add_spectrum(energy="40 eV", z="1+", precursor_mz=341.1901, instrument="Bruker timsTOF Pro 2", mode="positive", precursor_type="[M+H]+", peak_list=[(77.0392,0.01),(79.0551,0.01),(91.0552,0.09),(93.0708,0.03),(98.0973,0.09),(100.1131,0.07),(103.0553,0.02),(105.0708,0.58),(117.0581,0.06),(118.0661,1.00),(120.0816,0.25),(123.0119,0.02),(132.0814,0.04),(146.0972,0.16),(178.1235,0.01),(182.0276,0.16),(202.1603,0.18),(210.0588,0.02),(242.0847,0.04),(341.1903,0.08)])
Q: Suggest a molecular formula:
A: C17H28N2O3S
Q: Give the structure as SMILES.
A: COCCS(=O)(=O)NCc1ccccc1CN1CCCCCC1
